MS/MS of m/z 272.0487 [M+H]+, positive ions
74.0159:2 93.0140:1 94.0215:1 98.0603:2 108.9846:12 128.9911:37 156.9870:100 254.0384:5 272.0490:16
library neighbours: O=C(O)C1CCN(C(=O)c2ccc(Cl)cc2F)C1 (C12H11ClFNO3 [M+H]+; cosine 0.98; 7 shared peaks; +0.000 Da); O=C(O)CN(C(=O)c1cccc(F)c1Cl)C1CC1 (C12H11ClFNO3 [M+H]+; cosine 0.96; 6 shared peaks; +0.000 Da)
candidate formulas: C12H11ClFNO3 (+1.0 ppm), C8H10ClN7S (+2.7 ppm), C8H12F3N3S2 (-3.9 ppm), C7H15Cl2N5S (-4.1 ppm), C14H10NO3P (+5.9 ppm); 32 CHNOPSFCl formulas within 10 ppm
formula: C12H11ClFNO3
name: 1-(2-chloro-3-fluorobenzoyl)pyrrolidine-3-carboxylic acid
smiles: O=C(O)C1CCN(C(=O)c2cccc(F)c2Cl)C1
instrument: Bruker timsTOF Pro 2
collision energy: stepped 20/40/60 eV
ccs: 153.3
